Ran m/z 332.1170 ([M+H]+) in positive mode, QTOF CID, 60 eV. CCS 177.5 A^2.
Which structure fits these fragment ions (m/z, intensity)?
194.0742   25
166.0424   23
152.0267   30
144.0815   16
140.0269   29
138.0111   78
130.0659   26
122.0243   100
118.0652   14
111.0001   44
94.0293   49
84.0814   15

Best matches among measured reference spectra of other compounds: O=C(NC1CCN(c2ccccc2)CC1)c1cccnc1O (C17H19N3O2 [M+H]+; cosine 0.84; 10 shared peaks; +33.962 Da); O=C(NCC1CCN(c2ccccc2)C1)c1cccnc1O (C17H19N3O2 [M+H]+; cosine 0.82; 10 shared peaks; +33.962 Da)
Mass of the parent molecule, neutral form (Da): 331.1088
Formulas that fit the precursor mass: C15H23ClNO3P (-2.1 ppm), C17H18ClN3O2 (+2.9 ppm), C12H18FN5O3S (-5.2 ppm); 57 CHNOPSFCl formulas within 10 ppm
Suggest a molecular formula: C17H18ClN3O2
Peak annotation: 138.0111 C7H5ClN+, 122.0243 C6H4NO2+, 94.0293 C5H4NO+
Characteristic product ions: 84.0814 = tetrahydropyridinium (piperidine type)
Connectivity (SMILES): C1CCC(NC(=O)c2ccc(O)nc2)CN1c1ccccc1Cl
